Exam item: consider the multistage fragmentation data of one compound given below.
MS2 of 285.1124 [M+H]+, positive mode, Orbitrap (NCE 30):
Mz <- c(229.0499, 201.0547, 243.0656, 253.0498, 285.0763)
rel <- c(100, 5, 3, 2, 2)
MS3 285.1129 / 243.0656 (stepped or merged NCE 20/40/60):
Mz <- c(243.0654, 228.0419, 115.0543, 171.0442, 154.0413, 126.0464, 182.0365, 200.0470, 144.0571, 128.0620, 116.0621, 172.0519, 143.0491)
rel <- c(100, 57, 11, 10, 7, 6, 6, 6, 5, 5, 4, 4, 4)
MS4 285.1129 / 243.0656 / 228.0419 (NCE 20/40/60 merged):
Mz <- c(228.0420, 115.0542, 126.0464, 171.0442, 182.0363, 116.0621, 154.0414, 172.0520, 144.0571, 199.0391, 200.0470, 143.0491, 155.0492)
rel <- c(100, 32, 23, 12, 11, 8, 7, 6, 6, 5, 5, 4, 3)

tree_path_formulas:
C17H17O4+, minus C3H6 gives C14H11O4+, minus CH3 gives C13H8O4+
Formula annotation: C17H16O4
Name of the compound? Swietenocoumarin B
Which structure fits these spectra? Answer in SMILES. COc1c2ccoc2c(CC=C(C)C)c2oc(=O)ccc12
